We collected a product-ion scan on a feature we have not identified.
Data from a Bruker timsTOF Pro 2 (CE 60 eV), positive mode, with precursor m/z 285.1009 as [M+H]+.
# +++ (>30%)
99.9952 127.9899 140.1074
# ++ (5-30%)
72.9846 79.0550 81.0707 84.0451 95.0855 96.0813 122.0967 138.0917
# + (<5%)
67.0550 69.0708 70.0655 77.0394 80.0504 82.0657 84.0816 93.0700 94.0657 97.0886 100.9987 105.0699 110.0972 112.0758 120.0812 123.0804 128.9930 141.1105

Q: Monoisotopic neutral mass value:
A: 284.0928
Q: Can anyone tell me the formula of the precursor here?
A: C13H18ClN2O3+
Q: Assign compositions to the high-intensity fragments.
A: 140.1074 C8H14NO+; 127.9899 C5H3ClNO+; 99.9952 C4H3ClN+
Q: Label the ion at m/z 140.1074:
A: C8H14NO+
Q: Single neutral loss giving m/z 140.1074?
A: C5H4ClNO2
Q: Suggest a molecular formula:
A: C13H17ClN2O3
Q: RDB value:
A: 6
Q: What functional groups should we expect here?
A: carboxylic acid; amide; piperidine; aryl chloride
Q: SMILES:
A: O=C(O)CCC1CCCCN1C(=O)c1cc(Cl)c[nH]1
Q: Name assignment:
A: 3-[1-(4-chloro-1H-pyrrole-2-carbonyl)piperidin-2-yl]propanoic acid
